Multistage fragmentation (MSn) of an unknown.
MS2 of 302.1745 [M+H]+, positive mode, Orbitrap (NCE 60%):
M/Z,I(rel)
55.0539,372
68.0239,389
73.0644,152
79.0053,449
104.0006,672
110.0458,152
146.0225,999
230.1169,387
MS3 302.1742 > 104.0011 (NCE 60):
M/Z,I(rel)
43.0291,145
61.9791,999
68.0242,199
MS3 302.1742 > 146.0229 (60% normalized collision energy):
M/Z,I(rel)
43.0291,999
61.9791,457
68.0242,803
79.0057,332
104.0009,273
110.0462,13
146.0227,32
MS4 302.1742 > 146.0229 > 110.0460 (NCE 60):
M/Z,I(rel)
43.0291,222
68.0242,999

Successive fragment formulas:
C13H25ClN5O+ -(C10H20O)-> C3H5ClN5+ -(ClH)-> C3H4N5+
Suggest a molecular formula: C13H24ClN5O
Enter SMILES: CCCCCCNc1nc(Cl)nc(NC(C)(C)CO)n1
